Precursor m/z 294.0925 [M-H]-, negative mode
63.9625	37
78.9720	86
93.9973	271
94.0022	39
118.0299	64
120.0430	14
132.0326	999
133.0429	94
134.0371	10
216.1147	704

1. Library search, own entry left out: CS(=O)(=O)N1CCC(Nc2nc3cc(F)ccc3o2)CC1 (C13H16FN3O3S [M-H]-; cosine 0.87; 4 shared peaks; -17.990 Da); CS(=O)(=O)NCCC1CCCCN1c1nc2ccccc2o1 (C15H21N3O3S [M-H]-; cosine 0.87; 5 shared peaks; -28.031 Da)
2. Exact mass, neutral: 295.0991
3. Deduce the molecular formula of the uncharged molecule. C13H17N3O3S
4. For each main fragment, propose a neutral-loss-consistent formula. 216.1147 C12H14N3O-; 133.0429 C4H9N2OS-; 132.0326 C7H4N2O-; 118.0299 C7H4NO-; 93.9973 CH4NO2S-; 78.9720 HNO2S-; 63.9625 O2S-
5. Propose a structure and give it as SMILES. CS(=O)(=O)NC1CCCN(c2nc3ccccc3o2)C1
6. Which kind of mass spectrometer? Bruker timsTOF Pro 2
7. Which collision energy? 40 eV
8. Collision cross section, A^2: 172.8
